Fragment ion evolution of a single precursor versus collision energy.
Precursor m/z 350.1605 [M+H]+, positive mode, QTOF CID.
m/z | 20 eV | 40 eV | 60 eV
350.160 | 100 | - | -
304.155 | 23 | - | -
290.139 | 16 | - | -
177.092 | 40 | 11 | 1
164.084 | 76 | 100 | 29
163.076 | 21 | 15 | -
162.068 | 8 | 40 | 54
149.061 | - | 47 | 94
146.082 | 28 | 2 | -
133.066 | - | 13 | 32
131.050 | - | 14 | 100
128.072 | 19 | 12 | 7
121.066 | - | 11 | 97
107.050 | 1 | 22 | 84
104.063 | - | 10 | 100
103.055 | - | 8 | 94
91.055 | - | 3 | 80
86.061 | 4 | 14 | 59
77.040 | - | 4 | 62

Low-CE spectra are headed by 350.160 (C18H24NO6+); high-CE spectra are headed by 131.050 (C9H7O+).
FRAGMENTS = 304.155 C17H22NO4+; 290.139 C16H20NO4+; 177.092 C11H13O2+; 164.084 C10H12O2+; 163.076 C10H11O2+; 162.068 C10H10O2+; 149.061 C9H9O2+; 146.082 C6H12NO3+
FORMULA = C18H23NO6
SMILES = CC=Cc1ccc(OCC(=O)N2CCOC(CC(=O)O)C2)c(OC)c1
NAME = 2-(4-{2-[2-methoxy-4-(prop-1-en-1-yl)phenoxy]acetyl}morpholin-2-yl)acetic acid
